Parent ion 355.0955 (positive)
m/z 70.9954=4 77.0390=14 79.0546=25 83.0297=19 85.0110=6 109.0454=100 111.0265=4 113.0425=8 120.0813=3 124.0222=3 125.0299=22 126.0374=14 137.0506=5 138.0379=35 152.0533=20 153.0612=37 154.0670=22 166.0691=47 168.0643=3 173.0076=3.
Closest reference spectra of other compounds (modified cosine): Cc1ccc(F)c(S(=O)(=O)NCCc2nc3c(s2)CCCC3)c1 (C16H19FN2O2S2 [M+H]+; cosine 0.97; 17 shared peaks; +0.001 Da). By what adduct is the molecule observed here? [M+H]+. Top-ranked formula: C16H19FN2O2S2. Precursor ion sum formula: C16H20FN2O2S2+. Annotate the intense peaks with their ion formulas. 153.0612 C8H11NS+, 125.0299 C6H7NS+, 109.0454 C7H6F+. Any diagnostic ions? 109.0454 = fluorobenzyl; 77.0390 = phenyl. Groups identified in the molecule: sulfonamide; benzene ring; thiazole; aryl fluoride. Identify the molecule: 3-fluoro-4-methyl-N-[2-(4,5,6,7-tetrahydro-1,3-benzothiazol-2-yl)ethyl]benzene-1-sulfonamide. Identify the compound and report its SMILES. Cc1ccc(S(=O)(=O)NCCc2nc3c(s2)CCCC3)cc1F. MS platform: Bruker timsTOF Pro 2. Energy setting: 60 eV. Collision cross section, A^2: 180.7.
